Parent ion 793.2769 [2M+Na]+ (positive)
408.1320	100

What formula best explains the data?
C23H19N3O3
Write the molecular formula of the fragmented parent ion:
C46H38N6NaO6+
Formula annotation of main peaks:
408.1320 C23H19N3NaO3+
Instrument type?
Bruker timsTOF Pro 2
Energy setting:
60 eV
Collision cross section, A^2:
282.8
